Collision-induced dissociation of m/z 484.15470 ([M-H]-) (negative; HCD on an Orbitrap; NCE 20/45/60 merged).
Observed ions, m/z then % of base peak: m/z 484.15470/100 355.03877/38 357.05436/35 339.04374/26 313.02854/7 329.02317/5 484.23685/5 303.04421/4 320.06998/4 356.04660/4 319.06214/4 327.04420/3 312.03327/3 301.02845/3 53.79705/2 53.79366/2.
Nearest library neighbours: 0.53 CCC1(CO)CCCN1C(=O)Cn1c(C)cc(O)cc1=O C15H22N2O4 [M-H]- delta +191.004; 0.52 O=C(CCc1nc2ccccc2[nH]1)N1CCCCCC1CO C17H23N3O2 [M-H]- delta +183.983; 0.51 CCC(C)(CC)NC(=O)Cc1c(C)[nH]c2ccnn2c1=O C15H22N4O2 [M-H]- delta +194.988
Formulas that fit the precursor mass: C18H26ClFN9O2P (0.0 ppm), C24H25ClFN5O3 (-2.1 ppm), C20H26F2N5O5P (-4.1 ppm); 156 CHNOPSFCl formulas within 5 ppm
What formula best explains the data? C24H25ClFN5O3
Give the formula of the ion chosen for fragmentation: C24H24ClFN5O3-
How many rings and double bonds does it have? 14
What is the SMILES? C=CC(=O)Nc1cc2c(Nc3ccc(F)c(Cl)c3)ncnc2cc1OCCCN1CCOCC1
Can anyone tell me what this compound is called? Canertinib
